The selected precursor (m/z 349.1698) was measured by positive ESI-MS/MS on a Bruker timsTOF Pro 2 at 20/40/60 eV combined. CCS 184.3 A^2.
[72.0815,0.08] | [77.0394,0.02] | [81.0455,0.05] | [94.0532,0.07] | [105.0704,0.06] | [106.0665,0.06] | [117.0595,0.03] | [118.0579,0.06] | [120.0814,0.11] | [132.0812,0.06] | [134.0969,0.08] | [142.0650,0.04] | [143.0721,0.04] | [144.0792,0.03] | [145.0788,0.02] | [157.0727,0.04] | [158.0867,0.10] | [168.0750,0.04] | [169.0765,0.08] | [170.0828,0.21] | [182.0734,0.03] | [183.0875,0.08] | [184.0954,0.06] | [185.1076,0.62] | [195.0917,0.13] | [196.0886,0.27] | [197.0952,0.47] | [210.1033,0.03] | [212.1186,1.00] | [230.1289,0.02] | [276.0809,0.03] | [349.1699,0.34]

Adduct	[M+H]+
Formula	C17H24N4O2S
Fragments	212.1186 C13H14N3+, 196.0886 C12H10N3+, 195.0917 C13H11N2+
Smiles	c1ccnc(CNc2cc(S(=O)(=O)N(CC)CC)cc(C)c2C)n1
Name	N,N-diethyl-3,4-dimethyl-5-{[(pyrimidin-2-yl)methyl]amino}benzene-1-sulfonamide
